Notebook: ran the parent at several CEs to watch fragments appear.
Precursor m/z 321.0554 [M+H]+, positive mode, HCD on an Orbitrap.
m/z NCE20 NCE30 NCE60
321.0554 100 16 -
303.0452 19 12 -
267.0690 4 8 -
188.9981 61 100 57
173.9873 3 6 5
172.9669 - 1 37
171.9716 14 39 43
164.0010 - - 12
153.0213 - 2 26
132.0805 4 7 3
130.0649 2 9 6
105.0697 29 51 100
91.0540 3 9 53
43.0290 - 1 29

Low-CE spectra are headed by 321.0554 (C16H15Cl2N2O+); high-CE spectra are headed by 105.0697 (C8H9+).
{"fragments": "303.0452 C16H13Cl2N2+, 188.9981 C7H7Cl2N2+, 171.9716 C7H4Cl2N+, 153.0213 C7H6ClN2+, 105.0697 C8H9+, 91.0540 C7H7+, 43.0290 CH3N2+", "formula": "C16H14Cl2N2O", "smiles": "O=C(CCc1ccccc1)NN=Cc1cccc(Cl)c1Cl"}
